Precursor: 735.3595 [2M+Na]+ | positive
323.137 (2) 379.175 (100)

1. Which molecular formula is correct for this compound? C19H24N4O3
2. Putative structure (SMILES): Cc1ccc(C)c(C(=O)NC2CCCCN(Cc3nc(C)no3)C2=O)c1
3. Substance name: 2,5-dimethyl-N-{1-[(3-methyl-1,2,4-oxadiazol-5-yl)methyl]-2-oxoazepan-3-yl}benzamide
4. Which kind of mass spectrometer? Bruker timsTOF Pro 2
5. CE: 20/40/60 eV combined
6. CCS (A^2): 254.9
